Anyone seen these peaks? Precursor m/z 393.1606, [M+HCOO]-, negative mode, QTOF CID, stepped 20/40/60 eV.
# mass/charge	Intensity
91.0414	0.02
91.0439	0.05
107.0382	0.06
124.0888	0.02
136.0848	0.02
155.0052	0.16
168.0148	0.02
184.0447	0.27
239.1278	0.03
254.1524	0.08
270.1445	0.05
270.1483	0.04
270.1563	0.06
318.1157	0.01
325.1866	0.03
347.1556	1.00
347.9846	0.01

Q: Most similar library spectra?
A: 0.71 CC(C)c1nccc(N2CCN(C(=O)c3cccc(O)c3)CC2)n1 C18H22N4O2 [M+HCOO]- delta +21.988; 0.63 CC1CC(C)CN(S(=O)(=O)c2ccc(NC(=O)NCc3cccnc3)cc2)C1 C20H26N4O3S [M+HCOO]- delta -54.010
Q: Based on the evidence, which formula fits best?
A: C17H24N4O2S
Q: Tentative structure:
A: c1cc(S(=O)(=O)CC)ccc1NC1CCc2nc(C(C)C)nn2C1
